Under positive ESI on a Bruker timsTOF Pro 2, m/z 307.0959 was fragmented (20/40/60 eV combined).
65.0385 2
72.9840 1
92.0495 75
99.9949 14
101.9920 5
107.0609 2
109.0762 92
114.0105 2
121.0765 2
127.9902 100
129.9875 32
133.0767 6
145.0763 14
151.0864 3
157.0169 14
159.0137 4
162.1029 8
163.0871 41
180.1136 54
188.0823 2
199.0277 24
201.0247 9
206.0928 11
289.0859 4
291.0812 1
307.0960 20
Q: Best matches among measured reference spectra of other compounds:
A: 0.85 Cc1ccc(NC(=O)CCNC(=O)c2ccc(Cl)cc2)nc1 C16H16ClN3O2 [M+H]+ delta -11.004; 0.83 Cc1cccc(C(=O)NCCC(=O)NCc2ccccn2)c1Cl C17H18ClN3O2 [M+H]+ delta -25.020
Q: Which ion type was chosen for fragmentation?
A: [M+H]+
Q: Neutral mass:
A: 306.0884
Q: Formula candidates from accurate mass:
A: C14H15ClN4O2 (+0.9 ppm), C7H11F5N6O2 (+7.4 ppm), C9H21ClFN2O4P (-8.3 ppm); 66 CHNOPSFCl formulas within 10 ppm
Q: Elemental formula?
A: C14H15ClN4O2
Q: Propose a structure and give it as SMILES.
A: O=C(CCNC(=O)c1cc(Cl)c[nH]1)NCc1ccccn1
Q: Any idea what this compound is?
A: 3-[(4-chloro-1H-pyrrol-2-yl)formamido]-N-[(pyridin-2-yl)methyl]propanamide
